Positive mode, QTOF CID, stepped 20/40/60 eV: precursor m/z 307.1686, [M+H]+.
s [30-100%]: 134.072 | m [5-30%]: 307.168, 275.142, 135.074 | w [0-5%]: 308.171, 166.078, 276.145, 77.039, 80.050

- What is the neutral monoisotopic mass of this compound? 306.1604
- Candidate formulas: C13H26N2O4S (0.0 ppm), C14H19FN6O (+2.9 ppm), C14H22N6S (-4.4 ppm), C15H27ClO4 (+5.0 ppm), C18H23FO3 (-5.9 ppm); 25 CHNOPSFCl formulas within 10 ppm
- Neutral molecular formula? C14H19FN6O
- Main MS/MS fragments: 275.142 C13H16FN6+, 134.072 C7H8N3+
- From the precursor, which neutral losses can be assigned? CH4O (methanol) to 275.142
- Enter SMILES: CCc1ncnc(NC2CCc3nc(COC)nn3C2)c1F
